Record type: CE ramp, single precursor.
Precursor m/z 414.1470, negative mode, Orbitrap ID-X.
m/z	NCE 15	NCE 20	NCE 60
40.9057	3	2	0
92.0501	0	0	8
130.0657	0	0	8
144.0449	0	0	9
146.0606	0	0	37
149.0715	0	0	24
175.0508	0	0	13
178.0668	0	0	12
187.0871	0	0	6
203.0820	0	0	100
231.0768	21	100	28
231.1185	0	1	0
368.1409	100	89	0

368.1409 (C20H19FN3O3-) dominates at low energy and 203.0820 (C11H11N2O2-) at high energy.
Adduct: [M+HCOO]-. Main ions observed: 368.1409 C20H19FN3O3-; 231.0768 C12H11N2O3-; 203.0820 C11H11N2O2-; 178.0668 C10H9FNO-; 175.0508 C9H7N2O2-; 149.0715 C8H9N2O-; 146.0606 C9H8NO-. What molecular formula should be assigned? C20H20FN3O3. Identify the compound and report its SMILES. CNC(=O)c1cccc(NC(=O)C2CC(=O)N(c3ccc(F)c(C)c3)C2)c1.
